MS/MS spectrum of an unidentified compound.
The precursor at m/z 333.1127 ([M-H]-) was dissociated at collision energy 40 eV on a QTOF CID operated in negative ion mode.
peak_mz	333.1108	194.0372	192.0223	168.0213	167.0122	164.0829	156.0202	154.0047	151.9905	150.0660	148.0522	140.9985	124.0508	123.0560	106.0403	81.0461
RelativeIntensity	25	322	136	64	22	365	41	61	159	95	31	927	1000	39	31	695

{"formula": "C16H19ClN4O2", "smiles": "COc1ccc(Cl)cc1N1CCC(NC(=O)c2cc(C)n[nH]2)C1"}
